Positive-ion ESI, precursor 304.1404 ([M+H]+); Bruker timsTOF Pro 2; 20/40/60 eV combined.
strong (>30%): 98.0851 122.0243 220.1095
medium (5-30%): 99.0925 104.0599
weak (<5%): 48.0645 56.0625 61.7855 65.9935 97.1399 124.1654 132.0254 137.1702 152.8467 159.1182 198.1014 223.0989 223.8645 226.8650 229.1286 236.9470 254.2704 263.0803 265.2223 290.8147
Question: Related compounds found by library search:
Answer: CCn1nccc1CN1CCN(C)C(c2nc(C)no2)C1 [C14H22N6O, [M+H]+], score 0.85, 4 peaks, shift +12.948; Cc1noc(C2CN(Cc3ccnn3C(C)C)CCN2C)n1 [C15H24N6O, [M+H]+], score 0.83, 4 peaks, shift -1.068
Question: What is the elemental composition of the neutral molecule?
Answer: C14H17N5O3
Question: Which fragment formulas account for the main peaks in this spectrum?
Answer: 220.1095 C11H14N3O2+; 122.0243 C6H4NO2+; 99.0925 C5H11N2+; 98.0851 C5H10N2+
Question: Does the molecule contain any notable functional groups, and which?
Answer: amide, tertiary amine, pyridine, piperazine
Question: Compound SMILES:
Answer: Cc1noc(C2CN(C(=O)c3ccc(O)nc3)CCN2C)n1
